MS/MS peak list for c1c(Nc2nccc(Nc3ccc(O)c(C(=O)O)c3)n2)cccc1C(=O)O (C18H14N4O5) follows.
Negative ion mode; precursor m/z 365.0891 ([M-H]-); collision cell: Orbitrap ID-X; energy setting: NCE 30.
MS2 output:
strong (>30%): 117.0448 277.1074 [C16H13N4O-] 321.0971 [C17H13N4O3-]
medium (5-30%): 159.0551 365.0868 [C18H13N4O5-]
